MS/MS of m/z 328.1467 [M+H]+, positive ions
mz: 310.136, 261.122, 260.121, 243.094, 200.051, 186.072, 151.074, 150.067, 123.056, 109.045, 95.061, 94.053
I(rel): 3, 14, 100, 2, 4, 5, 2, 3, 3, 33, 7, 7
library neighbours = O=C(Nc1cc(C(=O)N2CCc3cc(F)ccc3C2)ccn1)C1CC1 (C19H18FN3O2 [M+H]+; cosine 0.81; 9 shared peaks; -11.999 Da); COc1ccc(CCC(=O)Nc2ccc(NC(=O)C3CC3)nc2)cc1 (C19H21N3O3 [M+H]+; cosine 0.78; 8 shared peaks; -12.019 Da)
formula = C18H18FN3O2
fragments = 260.121 C14H15FN3O+, 109.045 C7H6F+, 94.053 C5H6N2+
smiles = CN(Cc1ccccc1F)C(=O)c1ccnc(NC(=O)C2CC2)c1
instrument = Bruker timsTOF Pro 2
collision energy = 40 eV
ccs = 180.9
